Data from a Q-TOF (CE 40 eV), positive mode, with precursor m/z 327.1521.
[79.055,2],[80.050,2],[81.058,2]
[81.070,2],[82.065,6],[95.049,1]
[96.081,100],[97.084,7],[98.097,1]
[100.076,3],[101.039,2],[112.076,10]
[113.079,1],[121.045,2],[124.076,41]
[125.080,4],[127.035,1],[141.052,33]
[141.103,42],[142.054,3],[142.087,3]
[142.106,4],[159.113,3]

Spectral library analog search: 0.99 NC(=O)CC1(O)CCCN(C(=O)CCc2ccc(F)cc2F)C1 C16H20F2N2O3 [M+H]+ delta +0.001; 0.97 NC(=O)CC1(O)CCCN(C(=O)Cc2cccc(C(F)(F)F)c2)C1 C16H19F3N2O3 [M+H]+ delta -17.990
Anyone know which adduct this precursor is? [M+H]+
Candidate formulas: C19H22N2OS (-1.4 ppm), C16H20F2N2O3 (+1.9 ppm), C9H23N6O5P (-5.9 ppm), C24H19F (-6.9 ppm), C14H28FO3PS (-10.0 ppm); 42 CHNOPSFCl formulas within 10 ppm
Determine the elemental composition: C16H20F2N2O3
Looking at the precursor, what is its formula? C16H21F2N2O3+
Interpreted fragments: 141.103 C7H13N2O+; 124.076 C7H10NO+; 96.081 C6H10N+
List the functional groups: amide, alcohol, benzene ring, piperidine, aryl fluoride
Structure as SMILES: NC(=O)CC1(O)CCCN(C(=O)CCc2cccc(F)c2F)C1
Name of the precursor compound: 2-{1-[3-(2,3-difluorophenyl)propanoyl]-3-hydroxypiperidin-3-yl}acetamide
